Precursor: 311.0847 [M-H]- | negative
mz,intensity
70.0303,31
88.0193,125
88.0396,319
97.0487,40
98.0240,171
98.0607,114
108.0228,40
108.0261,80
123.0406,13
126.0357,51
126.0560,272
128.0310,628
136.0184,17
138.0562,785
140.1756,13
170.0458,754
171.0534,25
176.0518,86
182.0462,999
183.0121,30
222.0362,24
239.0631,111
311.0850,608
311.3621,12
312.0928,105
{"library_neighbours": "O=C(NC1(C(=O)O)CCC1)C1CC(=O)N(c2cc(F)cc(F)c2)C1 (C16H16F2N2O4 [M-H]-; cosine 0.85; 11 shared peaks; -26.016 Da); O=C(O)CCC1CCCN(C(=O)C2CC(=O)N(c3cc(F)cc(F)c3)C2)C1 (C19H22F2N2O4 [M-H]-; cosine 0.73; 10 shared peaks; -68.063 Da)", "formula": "C14H14F2N2O4", "fragments": "182.0462 C8H8NO4-, 170.0458 C7H8NO4-, 138.0562 C7H8NO2-", "smiles": "CC(NC(=O)C1CC(=O)N(c2ccc(F)cc2F)C1)C(=O)O", "instrument": "Bruker timsTOF Pro 2", "collision_energy": "20/40/60 eV combined", "ccs": "181.5"}
